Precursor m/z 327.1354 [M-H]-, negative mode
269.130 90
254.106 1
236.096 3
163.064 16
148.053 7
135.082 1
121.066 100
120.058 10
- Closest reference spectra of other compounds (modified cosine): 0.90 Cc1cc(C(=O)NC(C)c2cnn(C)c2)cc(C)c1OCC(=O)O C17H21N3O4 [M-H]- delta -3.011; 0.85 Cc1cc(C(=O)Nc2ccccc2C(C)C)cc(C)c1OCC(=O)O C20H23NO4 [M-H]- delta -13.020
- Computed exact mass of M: 328.1423
- State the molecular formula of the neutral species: C18H20N2O4
- Deduced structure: Cc1cc(C(=O)NC(C)c2cccnc2)cc(C)c1OCC(=O)O
- Instrument: Bruker timsTOF Pro 2
- Energy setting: 40 eV
- CCS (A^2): 181.5
